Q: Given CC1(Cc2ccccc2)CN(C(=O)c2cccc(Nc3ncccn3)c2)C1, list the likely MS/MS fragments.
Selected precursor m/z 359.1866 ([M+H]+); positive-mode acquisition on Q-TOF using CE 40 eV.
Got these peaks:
ProductMz | rel. int. %
:--- | :---
91.0546 | 8.1
105.0704 | 4.1
117.0705 | 12.9
130.0781 | 5.1
143.0859 | 2.6
145.1017 | 10.4
170.0720 | 95.9
172.0863 | 5.6
198.0669 | 100.0
Ion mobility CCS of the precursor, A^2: 184.8
